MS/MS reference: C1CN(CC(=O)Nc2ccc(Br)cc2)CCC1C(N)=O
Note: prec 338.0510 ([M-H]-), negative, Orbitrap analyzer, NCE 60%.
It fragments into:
over 30%:
78.918
5 to 30%:
41.998 169.961
